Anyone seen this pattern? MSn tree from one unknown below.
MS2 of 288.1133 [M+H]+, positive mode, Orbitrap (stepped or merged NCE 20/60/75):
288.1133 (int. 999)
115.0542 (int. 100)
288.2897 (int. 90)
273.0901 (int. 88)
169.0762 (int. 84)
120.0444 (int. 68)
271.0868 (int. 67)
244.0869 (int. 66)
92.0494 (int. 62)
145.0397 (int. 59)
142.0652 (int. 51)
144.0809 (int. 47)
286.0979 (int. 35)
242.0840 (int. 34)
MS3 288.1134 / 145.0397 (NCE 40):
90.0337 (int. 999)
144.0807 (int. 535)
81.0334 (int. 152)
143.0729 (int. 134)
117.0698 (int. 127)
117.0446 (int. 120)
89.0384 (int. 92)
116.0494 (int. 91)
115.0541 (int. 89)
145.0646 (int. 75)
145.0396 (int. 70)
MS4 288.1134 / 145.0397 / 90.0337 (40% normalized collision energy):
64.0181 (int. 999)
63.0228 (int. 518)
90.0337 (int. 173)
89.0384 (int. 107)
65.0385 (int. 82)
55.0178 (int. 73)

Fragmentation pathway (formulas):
C18H14N3O+, minus C10H9N gives C8H5N2O+, minus C2HNO gives C6H4N+
- Give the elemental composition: C18H13N3O
- Compound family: Organoheterocyclic compounds > Indoles and derivatives > Pyridoindoles
- Title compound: Rutaecarpine
- Tentative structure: O=c1c2ccccc2nc2n1CCc1c-2[nH]c2ccccc12
- Family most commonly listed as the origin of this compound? Rutaceae
